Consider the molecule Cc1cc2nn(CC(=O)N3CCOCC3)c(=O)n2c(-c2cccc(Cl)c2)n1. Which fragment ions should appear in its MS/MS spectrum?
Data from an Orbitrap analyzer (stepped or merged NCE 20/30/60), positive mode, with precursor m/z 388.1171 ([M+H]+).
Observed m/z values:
abundant, over 30%: 141.066 169.061 203.037 246.043 258.043 [C13H9ClN3O+] 273.054 [C13H10ClN4O+] 388.117 [C18H19ClN5O3+]. less abundant, 5 to 30%: 70.029 [C3H4NO+] 86.060 [C4H8NO+] 138.010 143.082 162.010 232.063 245.035 317.116 345.111.
